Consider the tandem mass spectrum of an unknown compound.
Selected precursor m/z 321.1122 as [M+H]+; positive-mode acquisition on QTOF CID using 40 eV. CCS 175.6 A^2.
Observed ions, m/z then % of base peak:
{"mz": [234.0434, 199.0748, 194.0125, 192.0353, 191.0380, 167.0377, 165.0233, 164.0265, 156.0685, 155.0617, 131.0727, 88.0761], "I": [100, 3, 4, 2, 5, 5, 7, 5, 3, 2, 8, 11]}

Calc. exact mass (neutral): 320.1040
m/z 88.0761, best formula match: C4H10NO+
Neutral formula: C15H17ClN4O2
Molecular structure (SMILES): Cc1cc(NC(=O)N2CCOCC2)nn1-c1ccccc1Cl
